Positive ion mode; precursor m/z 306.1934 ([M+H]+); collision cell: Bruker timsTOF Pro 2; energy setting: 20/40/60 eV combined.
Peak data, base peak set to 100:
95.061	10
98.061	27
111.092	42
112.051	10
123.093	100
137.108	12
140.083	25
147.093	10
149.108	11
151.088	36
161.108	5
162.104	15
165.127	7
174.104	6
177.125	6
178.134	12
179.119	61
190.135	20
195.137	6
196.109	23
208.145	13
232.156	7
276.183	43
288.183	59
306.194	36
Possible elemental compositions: C12H24FN5O3 (-0.6 ppm), C15H23N5O2 (+3.1 ppm), C10H24ClN9 (+5.9 ppm), C14H27NO6 (+7.5 ppm); 11 CHNOPSFCl formulas within 10 ppm. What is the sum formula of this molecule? C15H23N5O2. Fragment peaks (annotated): 288.183 C15H22N5O+, 179.119 C10H15N2O+, 123.093 C7H11N2+. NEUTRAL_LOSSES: H2O (water) to 288.183. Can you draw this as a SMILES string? CCc1nc(CNC2CCOC2c2c(C)nn(C)c2C)no1.
